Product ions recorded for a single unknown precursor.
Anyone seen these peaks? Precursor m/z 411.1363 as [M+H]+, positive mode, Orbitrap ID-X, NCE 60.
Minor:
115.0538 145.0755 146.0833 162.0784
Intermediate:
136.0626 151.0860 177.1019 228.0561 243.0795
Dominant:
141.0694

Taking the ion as [M+H]+, the neutral mass is 411.1363 - 1.0073 = 410.1290 Da.
Candidates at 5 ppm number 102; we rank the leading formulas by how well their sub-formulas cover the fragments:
C16H23N6O3PS +0.1 ppm, 100%
C23H15FN6O -0.3 ppm, 100%
C22H22N2O4S -2.4 ppm, 100%
Fragment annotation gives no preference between C22H22N2O4S and C23H15FN6O; C22H22N2O4S is the formula (-2.4 ppm, RDBE 13).
Annotated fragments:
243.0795 C10H15N2O3S+, loss of C12H8O
228.0561 C9H12N2O3S+, loss of C13H11O
177.1019 C10H13N2O+, loss of C12H10O3S
151.0860 C8H11N2O+, loss of C14H12O3S
136.0626 C7H8N2O+, loss of C15H15O3S
Explained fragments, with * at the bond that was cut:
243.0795 *Nc1cc(N2CCCS2(=O)=O)ccc1OC
228.0561 *Nc1cc(N2CCCS2(=O)=O)ccc1O*
Taken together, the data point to COc1ccc(N2CCCS2(=O)=O)cc1NC(=O)Cc1cccc2ccccc12 (C22H22N2O4S).
